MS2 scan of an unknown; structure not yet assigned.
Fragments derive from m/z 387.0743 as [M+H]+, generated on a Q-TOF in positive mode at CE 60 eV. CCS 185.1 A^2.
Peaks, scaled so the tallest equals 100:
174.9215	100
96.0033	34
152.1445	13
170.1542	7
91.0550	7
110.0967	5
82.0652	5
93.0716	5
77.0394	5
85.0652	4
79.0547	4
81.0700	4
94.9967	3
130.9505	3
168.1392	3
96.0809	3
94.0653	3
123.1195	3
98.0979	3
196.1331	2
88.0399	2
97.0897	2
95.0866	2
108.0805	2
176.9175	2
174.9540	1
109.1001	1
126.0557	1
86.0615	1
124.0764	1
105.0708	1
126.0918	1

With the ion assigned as [M+H]+, the free molecule has mass 387.0743 - 1.0073 = 386.0670.
Elemental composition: C16H23BrN2O2S, +1.7 ppm, RDBE 6.
How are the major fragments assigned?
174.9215 C5H4BrS+, loss of C11H20N2O2
170.1542 C10H20NO+, loss of C6H4BrNOS
152.1445 C10H18N+, loss of C6H6BrNO2S
96.0033 C5H4S+, loss of C11H20BrN2O2
91.0550 C7H7+, loss of C9H17BrN2O2S
For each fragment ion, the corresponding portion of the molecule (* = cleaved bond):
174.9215 *Cc1ccc(Br)s1
170.1542 *N1CCC(C2CCCCO2)CC1
96.0033 *Cc1ccc(*)s1
Spectrum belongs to N-[(5-bromothiophen-2-yl)methyl]-4-(oxan-2-yl)piperidine-1-carboxamide (C16H23BrN2O2S); structure given as O=C(NCc1ccc(Br)s1)N1CCC(C2CCCCO2)CC1.
